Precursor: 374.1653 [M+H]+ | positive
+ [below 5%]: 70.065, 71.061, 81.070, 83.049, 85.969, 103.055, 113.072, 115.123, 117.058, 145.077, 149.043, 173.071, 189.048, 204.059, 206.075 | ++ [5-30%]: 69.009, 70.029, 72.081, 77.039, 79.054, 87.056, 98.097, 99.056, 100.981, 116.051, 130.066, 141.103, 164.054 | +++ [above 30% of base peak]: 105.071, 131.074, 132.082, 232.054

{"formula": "C18H23N5O2S", "precursor_ion": "C18H24N5O2S+", "fragments": "232.054 C11H10N3OS+; 141.103 C7H13N2O+; 105.071 C8H9+; 98.097 C6H12N+; 87.056 C3H7N2O+; 72.081 C4H10N+; 70.029 C3H4NO+; 69.009 C2HN2O+", "diagnostic_ions": "77.039 = phenyl; 72.081 = valine immonium", "rdbe": "10", "smiles": "Cc1cc(C)cc(-c2nnc(NC(=O)N3CCNC(=O)C3C(C)C)s2)c1", "name": "N-[5-(3,5-dimethylphenyl)-1,3,4-thiadiazol-2-yl]-3-oxo-2-(propan-2-yl)piperazine-1-carboxamide", "instrument": "Bruker timsTOF Pro 2", "collision_energy": "60 eV", "ccs": "198.0"}
